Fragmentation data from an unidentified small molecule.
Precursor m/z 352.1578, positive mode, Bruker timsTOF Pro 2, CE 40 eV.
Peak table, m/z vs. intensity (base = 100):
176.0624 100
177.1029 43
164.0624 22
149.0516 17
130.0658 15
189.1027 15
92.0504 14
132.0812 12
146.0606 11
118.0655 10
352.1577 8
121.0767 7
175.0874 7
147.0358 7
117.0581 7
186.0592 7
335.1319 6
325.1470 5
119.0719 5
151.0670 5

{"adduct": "[M+H]+", "formula": "C19H18FN5O", "smiles": "CN1C(=O)CC(CNc2ncnc3cccc(F)c23)C1c1cccnc1"}
